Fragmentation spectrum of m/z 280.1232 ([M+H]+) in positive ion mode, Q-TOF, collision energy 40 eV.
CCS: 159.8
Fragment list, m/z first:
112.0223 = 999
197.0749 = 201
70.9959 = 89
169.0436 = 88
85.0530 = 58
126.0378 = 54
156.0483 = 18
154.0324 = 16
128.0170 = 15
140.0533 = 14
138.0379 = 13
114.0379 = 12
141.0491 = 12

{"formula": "C12H17N5OS", "groups": "tertiary amine, morpholine, thiazole", "smiles": "Cc1nc(CN2CCOCC2c2ncnn2C)cs1", "name": "4-[(2-methyl-1,3-thiazol-4-yl)methyl]-3-(1-methyl-1H-1,2,4-triazol-5-yl)morpholine"}
